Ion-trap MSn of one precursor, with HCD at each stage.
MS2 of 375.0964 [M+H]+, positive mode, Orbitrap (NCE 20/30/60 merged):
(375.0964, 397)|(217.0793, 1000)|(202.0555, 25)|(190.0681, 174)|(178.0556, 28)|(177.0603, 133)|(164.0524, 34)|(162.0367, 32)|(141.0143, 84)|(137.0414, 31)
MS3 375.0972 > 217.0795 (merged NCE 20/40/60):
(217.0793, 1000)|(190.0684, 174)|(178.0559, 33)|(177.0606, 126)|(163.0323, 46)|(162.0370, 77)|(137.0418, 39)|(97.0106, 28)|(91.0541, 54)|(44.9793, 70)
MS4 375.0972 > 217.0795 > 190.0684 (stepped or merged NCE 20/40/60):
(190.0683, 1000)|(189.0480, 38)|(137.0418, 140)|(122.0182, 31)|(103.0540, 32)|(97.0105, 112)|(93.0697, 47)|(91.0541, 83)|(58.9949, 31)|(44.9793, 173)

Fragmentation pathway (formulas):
C19H17F2N2O2S+ -(C7H4F2O2)-> C12H13N2S+ -(CHN)-> C11H12NS+
1. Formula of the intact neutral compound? C19H16F2N2O2S
2. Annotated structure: Cc1ccc(C)c2sc(N3CC(OC(=O)c4c(F)cccc4F)C3)nc12
